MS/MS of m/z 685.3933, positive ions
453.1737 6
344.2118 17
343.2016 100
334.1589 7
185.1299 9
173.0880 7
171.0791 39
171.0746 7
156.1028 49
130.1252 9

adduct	[2M+H]+
formula	C20H26N2O3
fragments	343.2016 C20H27N2O3+; 171.0791 C12H11O+; 156.1028 C8H14NO2+
smiles	COc1ccc2ccccc2c1CNC(=O)NCC1CCCC(C)O1
instrument	Bruker timsTOF Pro 2
collision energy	stepped 20/40/60 eV
ccs	249.4
